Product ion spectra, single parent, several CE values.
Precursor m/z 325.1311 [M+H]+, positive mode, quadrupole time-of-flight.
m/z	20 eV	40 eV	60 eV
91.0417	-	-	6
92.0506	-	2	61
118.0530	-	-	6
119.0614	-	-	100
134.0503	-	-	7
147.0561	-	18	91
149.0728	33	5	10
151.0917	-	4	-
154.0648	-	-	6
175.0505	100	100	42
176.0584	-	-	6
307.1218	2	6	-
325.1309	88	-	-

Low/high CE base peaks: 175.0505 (C9H7N2O2+) / 119.0614 (C7H7N2+).
Formula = C17H16N4O3
Smiles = CC(=O)Nc1cccc(NC(=O)c2ccc3c(c2)[nH]c(=O)n3C)c1
